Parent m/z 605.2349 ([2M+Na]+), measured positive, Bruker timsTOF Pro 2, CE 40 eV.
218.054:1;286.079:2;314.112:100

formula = C14H17N3O4
groups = ester; amide; furan; pyrazole
smiles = CCOC(=O)c1cn(C)nc1NC(=O)c1ccc(CC)o1
